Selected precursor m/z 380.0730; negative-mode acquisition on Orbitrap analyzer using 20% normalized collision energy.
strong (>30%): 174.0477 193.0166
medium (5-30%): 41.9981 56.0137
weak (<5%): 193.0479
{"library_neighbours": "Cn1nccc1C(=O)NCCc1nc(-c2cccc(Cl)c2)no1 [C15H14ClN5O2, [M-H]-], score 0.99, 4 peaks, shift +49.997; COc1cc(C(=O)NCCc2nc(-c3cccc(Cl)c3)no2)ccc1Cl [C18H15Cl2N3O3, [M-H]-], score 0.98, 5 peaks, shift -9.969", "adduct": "[M-H]-", "formula": "C16H14ClF2N5O2", "fragments": "56.0137 C2H2NO-; 41.9981 CNO-", "smiles": "Cn1cc(C(=O)NCCc2nc(-c3ccc(Cl)cc3)no2)c(C(F)F)n1"}
